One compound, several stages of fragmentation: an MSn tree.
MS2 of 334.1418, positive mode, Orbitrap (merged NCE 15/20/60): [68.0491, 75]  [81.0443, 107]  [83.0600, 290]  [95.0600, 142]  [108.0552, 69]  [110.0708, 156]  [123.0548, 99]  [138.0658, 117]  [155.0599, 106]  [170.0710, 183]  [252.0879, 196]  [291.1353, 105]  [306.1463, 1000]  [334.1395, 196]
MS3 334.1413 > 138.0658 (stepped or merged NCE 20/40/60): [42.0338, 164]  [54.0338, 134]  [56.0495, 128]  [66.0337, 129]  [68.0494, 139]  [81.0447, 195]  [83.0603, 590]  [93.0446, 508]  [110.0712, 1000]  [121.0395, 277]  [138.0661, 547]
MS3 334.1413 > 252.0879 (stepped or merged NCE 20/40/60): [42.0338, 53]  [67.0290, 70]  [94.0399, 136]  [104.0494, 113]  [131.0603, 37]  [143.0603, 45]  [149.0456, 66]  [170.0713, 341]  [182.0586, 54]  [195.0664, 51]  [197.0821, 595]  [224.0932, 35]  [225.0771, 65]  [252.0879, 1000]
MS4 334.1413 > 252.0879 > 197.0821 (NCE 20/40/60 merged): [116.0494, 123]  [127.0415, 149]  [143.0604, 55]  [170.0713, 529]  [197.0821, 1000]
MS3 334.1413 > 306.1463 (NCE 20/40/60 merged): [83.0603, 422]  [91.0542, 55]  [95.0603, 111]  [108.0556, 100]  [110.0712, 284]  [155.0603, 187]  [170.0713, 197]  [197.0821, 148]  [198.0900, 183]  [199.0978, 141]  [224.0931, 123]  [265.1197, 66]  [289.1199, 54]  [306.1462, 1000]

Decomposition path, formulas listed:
C13H24N3O5S+ -(CO)-> C12H24N3O4S+
- By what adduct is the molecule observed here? [M+NH4]+
- Candidate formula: C13H20N2O5S
- Connectivity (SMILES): CCC1(NC(=O)c2cc(S(N)(=O)=O)c(C)o2)CCOCC1
- Annotated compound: N-(4-ethyloxan-4-yl)-5-methyl-4-sulfamoylfuran-2-carboxamide
